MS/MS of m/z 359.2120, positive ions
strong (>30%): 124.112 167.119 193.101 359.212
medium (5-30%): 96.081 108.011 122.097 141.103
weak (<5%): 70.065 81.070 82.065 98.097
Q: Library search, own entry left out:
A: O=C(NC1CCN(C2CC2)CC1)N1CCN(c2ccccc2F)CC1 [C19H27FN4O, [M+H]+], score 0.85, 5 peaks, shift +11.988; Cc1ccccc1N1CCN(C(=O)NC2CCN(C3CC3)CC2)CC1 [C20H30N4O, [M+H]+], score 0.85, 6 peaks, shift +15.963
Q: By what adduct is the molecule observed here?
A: [M+H]+
Q: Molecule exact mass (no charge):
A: 358.2039
Q: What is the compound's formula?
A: C16H30N4O3S
Q: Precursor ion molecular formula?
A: C16H31N4O3S+
Q: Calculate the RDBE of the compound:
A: 4
Q: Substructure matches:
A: tertiary amine; sulfonamide; urea; piperidine
Q: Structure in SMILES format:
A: CS(=O)(=O)NCC1CCCN(C(=O)NC2CCN(C3CC3)CC2)C1
Q: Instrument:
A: Bruker timsTOF Pro 2
Q: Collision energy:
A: 20/40/60 eV combined
Q: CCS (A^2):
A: 182.0
